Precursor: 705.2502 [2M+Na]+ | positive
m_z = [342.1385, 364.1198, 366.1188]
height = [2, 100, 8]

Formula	C16H23NO5S
Precursor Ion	C32H46N2NaO10S2+
Fragments	364.1198 C16H23NNaO5S+
Rdbe	6
Instrument	Bruker timsTOF Pro 2
Collision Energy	40 eV
Ccs	267.6
